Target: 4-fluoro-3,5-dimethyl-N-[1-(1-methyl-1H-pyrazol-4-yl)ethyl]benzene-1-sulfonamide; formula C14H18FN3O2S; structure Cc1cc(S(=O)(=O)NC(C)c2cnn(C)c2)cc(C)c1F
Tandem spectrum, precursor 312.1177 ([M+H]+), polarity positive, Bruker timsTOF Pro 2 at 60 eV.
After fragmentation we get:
123.061 298
110.072 462
109.077 999
103.055 303
97.045 70
93.045 97
83.061 245
82.066 166
80.050 72
77.039 332
68.050 80
66.035 79
CCS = 178.7
